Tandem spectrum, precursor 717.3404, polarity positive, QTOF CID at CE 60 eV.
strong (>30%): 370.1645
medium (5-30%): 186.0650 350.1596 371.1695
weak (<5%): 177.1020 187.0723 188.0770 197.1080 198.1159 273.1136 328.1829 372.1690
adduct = [2M+Na]+
formula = C17H22FN5O2
precursor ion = C34H44F2N10NaO4+
fragments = 370.1645 C17H22FN5NaO2+
smiles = c1c(C)noc1CN1CC(F)CC1CN(C)C(=O)c1cnc(C)cn1
